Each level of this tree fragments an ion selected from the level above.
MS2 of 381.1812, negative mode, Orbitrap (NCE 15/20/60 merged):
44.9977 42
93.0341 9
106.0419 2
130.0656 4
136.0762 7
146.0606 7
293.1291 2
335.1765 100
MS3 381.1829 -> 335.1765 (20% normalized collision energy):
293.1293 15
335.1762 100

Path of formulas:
C22H25N2O4- -(CH2O2)-> C21H23N2O2-
Adduct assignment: [M+HCOO]-. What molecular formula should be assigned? C21H24N2O2. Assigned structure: CC(C)Oc1cccc(CN(C)C(=O)Cc2c[nH]c3ccccc23)c1.
